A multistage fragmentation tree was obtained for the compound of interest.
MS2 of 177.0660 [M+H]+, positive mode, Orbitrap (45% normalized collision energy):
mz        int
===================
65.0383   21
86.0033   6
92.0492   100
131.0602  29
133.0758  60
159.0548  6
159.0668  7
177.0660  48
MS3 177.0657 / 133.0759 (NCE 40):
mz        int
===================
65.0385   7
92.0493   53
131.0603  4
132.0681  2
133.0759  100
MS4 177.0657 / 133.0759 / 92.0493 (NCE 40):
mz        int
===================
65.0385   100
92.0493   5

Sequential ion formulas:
C9H9N2O2+, minus CO2 gives C8H9N2+, minus C2H3N gives C6H6N+
From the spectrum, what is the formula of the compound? C9H8N2O2. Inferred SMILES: Cc1nc2ccc(C(=O)O)cc2[nH]1.
